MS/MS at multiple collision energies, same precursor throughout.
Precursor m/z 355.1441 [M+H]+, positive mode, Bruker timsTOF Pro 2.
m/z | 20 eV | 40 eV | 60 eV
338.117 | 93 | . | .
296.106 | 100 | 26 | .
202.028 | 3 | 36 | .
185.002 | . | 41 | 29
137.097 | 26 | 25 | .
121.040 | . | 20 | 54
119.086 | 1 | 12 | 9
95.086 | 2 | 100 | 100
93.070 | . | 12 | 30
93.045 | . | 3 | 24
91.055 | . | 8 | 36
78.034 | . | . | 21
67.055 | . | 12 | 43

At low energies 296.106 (C13H18N3O3S+) dominates the spectrum; 95.086 (C7H11+) does so at high energies.
{"formula": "C15H22N4O4S", "smiles": "NC(=O)CC(NC(=O)c1ccnc(S(N)(=O)=O)c1)C1CCCCC1"}
